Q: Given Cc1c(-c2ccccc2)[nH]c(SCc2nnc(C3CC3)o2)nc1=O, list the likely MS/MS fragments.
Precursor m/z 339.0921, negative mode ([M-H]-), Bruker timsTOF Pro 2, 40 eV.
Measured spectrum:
70.9841 2
95.9790 4 C3N2S-
169.0407 4 C10H5N2O-
183.0565 100 C11H7N2O-
200.0400 2 C11H8N2S-
215.0287 6 C11H7N2OS-
217.0444 10 C11H9N2OS-
228.0368 55
229.0436 28 C12H9N2OS-
254.0385 3
255.0475 86
CCS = 185.0
